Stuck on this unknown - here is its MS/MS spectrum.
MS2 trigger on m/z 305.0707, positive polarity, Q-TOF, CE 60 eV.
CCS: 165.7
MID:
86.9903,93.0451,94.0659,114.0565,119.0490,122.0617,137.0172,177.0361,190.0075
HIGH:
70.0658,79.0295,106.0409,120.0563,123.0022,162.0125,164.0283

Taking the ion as [M+H]+, the neutral mass is 305.0707 - 1.0073 = 304.0634 Da.
At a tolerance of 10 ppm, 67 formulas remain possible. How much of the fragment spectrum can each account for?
C13H12N4O3S +1.4 ppm, 100%
C10H13FN4O4S -2.4 ppm, 98%
C9H11F2N6O2P -4.9 ppm, 98%
C10H10F2N4O5 +4.9 ppm, 100%
Although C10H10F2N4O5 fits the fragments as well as C13H12N4O3S does, the formula is C13H12N4O3S (+1.4 ppm, RDBE 10).
Diagnostic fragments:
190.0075 C8H4N3OS+, loss of C5H9NO2
164.0283 C7H6N3S+, loss of C6H7NO3
162.0125 C7H4N3S+, loss of C6H9NO3
137.0172 C6H5N2S+, loss of C7H8N2O3
123.0022 C5H3N2S+, loss of C8H10N2O3
114.0565 C5H8NO2+, loss of C8H5N3OS
79.0295 C4H3N2+, loss of C9H10N2O3S
70.0658 C4H8N+, loss of C9H5N3O3S; pyrrolinium (proline/pyrrolidine immonium)
Observed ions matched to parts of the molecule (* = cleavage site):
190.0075 *C(=O)c1cnc(-c2ncccn2)s1
164.0283 *c1cnc(-c2ncccn2)s1
162.0125 *c1cnc(-c2ncccn2)s1
114.0565 *N1CCCC1C(=O)O
Compound: O=C(O)C1CCCN1C(=O)c1cnc(-c2ncccn2)s1; Formula: C13H12N4O3S
